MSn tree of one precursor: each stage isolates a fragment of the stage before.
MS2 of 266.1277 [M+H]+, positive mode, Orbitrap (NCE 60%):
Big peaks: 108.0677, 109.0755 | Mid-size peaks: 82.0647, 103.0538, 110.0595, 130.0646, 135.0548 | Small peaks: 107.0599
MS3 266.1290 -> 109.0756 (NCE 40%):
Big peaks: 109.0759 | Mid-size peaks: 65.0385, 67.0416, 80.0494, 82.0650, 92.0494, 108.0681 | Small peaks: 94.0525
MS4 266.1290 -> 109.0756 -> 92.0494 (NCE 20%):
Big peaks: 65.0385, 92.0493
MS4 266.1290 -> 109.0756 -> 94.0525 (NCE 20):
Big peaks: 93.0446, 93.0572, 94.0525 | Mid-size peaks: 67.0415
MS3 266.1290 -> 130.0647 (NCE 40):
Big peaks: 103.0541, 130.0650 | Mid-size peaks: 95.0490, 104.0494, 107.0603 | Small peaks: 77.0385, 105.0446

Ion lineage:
C16H16N3O+ -(C10H7NO)-> C6H9N2+ -(H3N)-> C6H6N+
C16H16N3O+ -(C10H7NO)-> C6H9N2+ -(CH3)-> C5H6N2+
C16H16N3O+ -(C7H8N2O)-> C9H8N+
FORMULA: C16H15N3O
SMILES: Cc1ccncc1NC(=O)C(C)c1cccc(C#N)c1
